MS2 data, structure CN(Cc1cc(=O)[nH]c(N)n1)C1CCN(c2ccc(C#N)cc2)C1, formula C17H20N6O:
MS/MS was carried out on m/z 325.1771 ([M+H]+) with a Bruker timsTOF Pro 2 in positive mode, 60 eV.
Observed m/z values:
75.024:5 96.046:4 102.034:100 104.050:4 112.052:3 115.055:6 116.050:12 120.045:4 129.045:63 130.041:29 131.061:20 139.062:7 142.065:4 143.061:8 155.061:14 158.072:7 168.069:5 169.077:21 171.092:13 173.095:3
Ion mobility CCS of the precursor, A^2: 180.1
